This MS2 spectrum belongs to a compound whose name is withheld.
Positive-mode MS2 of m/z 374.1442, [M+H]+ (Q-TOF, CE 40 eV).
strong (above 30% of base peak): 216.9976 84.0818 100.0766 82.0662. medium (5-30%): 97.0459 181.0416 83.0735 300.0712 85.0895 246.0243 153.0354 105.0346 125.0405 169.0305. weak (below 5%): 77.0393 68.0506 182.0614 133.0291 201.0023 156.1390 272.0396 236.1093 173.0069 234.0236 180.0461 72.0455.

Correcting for [M+H]+, the parent compound comes out at 374.1442 - 1.0073 = 373.1369 Da.
Accurate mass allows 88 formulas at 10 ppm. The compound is C17H24FNO5S (+2.7 ppm, 6 rings plus double bonds).
Fragment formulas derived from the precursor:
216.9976 C8H6FO4S+, loss of C9H19NO
100.0766 C5H10NO+, loss of C12H15FO4S
97.0459 C6H6F+, loss of C11H19NO5S
84.0818 C5H10N+, loss of C12H15FO5S; tetrahydropyridinium (piperidine type)
82.0662 C5H8N+, loss of C12H17FO5S
Bond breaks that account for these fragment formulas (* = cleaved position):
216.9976 *S(=O)(=O)c1cc(C)cc(C(=O)O)c1F
100.0766 *OC1CCN(*)CC1
84.0818 *C1CCN(*)CC1
82.0662 *C1CCN(*)CC1
Structure: Cc1cc(C(=O)O)c(F)c(S(=O)(=O)N2CCC(OCC(C)C)CC2)c1 (C17H24FNO5S).
